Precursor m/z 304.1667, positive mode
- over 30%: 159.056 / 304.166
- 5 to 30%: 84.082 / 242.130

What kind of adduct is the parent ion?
[M+H]+
Proposed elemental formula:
C16H21N3O3
What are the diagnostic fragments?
84.082 = tetrahydropyridinium (piperidine type)
Canonical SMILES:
Cc1cc(C(=O)N2CCCC(OCCO)C2)c2n[nH]cc2c1
Compound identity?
2-{[1-(5-methyl-2H-indazole-7-carbonyl)piperidin-3-yl]oxy}ethan-1-ol
MS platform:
Bruker timsTOF Pro 2
Which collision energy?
20 eV
